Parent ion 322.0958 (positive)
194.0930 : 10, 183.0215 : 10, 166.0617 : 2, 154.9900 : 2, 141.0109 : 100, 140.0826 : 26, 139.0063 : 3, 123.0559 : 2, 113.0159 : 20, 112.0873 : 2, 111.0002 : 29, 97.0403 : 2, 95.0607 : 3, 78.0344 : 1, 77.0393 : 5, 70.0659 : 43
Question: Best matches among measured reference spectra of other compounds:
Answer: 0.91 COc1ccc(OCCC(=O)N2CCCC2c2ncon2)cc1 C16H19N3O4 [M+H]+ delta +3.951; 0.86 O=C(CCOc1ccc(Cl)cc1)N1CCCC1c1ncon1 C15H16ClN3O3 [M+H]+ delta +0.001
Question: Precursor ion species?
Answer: [M+H]+
Question: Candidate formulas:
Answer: C14H8FN9 (-0.5 ppm), C9H19F3N3O2PS (-0.8 ppm), C15H16ClN3O3 (+1.6 ppm), C11H9F2N9O (-4.0 ppm), C12H15F3N3O2P (+9.7 ppm); 68 CHNOPSFCl formulas within 10 ppm
Question: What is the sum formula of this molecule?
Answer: C15H16ClN3O3
Question: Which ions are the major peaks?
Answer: 141.0109 C7H6ClO+, 140.0826 C6H10N3O+, 113.0159 C6H6Cl+, 111.0002 C6H4Cl+, 70.0659 C4H8N+
Question: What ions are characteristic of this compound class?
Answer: 77.0393 = phenyl, 70.0659 = pyrrolinium (proline/pyrrolidine immonium)
Question: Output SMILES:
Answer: O=C(CCOc1cccc(Cl)c1)N1CCCC1c1ncon1
Question: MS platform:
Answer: Bruker timsTOF Pro 2
Question: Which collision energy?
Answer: 40 eV
Question: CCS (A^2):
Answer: 171.7
